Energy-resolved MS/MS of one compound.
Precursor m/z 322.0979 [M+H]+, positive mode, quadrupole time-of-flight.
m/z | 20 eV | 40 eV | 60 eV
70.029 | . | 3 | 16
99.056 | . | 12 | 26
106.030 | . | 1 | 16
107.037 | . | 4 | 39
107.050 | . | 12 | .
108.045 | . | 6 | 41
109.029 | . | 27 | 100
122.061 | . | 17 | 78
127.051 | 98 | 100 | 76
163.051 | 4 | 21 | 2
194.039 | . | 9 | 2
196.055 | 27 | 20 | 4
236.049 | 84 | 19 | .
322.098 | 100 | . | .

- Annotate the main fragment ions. 236.049 C10H10N3O2S+; 196.055 C8H10N3OS+; 127.051 C5H7N2O2+; 99.056 C4H7N2O+; 70.029 C3H4NO+
- Elemental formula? C13H15N5O3S
- SMILES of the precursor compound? Cc1occc1-c1nnc(SCC(=O)N2CCNC2=O)n1C
